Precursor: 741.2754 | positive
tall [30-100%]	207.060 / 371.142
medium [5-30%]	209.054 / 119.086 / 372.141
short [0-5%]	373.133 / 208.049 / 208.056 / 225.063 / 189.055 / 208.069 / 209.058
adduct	[2M+H]+
formula	C20H22N2O3S
smiles	CCC(C(=O)OC(C)c1nc2sc(C)c(C)c2c(=O)[nH]1)c1ccccc1
instrument	Bruker timsTOF Pro 2
collision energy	stepped 20/40/60 eV
